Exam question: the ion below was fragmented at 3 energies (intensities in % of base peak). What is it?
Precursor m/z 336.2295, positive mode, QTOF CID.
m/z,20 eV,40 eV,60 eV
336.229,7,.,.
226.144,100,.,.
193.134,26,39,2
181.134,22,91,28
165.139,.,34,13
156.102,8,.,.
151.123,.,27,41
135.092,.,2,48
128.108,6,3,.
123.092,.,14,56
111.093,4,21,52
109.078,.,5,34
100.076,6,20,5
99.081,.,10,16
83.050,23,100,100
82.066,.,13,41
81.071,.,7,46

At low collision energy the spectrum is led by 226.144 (C12H20NO3+); at high energy, 83.050 (C5H7O+) takes over.
adduct	[M+H]+
fragments	226.144 C12H20NO3+, 193.134 C11H17N2O+, 181.134 C10H17N2O+, 165.139 C10H17N2+, 151.123 C9H15N2+, 135.092 C8H11N2+, 123.092 C7H11N2+, 111.093 C6H11N2+
formula	C18H29N3O3
smiles	Cc1nn(C)c(C)c1C1OCCC1CNC(=O)C1(O)CCCCC1
